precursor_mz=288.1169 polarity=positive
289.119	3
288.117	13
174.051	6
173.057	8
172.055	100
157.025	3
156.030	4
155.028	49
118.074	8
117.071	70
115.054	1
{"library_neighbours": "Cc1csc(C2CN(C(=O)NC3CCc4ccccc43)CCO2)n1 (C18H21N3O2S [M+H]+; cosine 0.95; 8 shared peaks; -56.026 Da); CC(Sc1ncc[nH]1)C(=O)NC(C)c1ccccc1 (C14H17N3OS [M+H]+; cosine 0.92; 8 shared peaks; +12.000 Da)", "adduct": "[M+H]+", "candidate_formulas": "C15H17N3OS (+1.4 ppm), C14H19ClFNO2 (+2.7 ppm), C8H14FN9S (+6.7 ppm), C11H17N3O6 (-7.4 ppm); 31 CHNOPSFCl formulas within 10 ppm", "formula": "C15H17N3OS", "smiles": "CNc1snc(C)c1C(=O)NC1CCc2ccccc21", "instrument": "Bruker timsTOF Pro 2", "collision_energy": "20 eV", "ccs": "170.6"}
